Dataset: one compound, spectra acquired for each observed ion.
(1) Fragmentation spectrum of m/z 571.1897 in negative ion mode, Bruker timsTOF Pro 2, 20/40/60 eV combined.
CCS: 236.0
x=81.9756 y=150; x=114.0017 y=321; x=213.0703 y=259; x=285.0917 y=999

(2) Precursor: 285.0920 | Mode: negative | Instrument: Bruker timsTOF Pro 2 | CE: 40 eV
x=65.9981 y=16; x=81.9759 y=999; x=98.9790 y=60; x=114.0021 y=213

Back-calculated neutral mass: 286.0985 from 571.1897 as [2M-H]-; 286.0993 from 285.0920 as [M-H]-.
What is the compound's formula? C12H18N2O4S
Peak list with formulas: from the [2M-H]- precursor, 285.0917 C12H17N2O4S-; 213.0703 C9H13N2O2S-; 114.0017 C4H4NOS-; 81.9756 C3NS-
Compound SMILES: COc1cc(C(=O)N(CCC(=O)O)CC(C)C)sn1
